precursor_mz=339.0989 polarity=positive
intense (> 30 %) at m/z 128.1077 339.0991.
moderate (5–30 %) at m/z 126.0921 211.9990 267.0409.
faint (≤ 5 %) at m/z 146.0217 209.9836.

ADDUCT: [M+H]+
NEUTRAL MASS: 338.0912
FORMULA: C13H17F3N2O3S
FRAGMENTS: 267.0409 C9H10F3N2O2S+; 211.9990 C6H5F3NO2S+; 146.0217 C6H3F3N+; 128.1077 C7H14NO+; 126.0921 C7H12NO+
SMILES: CC1(C)COC(C)CN1S(=O)(=O)c1ccc(C(F)(F)F)nc1
INSTRUMENT: Bruker timsTOF Pro 2
COLLISION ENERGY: 20 eV
CCS: 172.0
